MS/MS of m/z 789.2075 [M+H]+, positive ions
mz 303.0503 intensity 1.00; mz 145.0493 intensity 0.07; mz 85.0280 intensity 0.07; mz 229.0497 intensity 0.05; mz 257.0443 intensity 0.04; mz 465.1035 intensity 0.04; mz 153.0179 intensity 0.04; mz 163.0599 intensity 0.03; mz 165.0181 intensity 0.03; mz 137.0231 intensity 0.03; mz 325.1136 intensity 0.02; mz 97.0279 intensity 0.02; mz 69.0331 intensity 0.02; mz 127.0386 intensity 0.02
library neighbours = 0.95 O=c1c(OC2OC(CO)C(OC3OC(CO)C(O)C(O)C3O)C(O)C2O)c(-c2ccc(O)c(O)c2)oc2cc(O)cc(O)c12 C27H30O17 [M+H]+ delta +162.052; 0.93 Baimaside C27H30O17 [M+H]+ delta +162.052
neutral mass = 788.2011
formula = C33H40O22
np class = Shikimates and Phenylpropanoids > Flavonoids
groups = phenol; alcohol; glycoside; benzene ring
smiles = O=c1c(OC2OC(CO)C(O)C(O)C2OC2OC(CO)C(O)C(O)C2OC2OC(CO)C(O)C(O)C2O)c(-c2ccc(O)c(O)c2)oc2cc(O)cc(O)c12
main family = Fabaceae
instrument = Orbitrap ID-X
collision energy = merged NCE 15/20/60
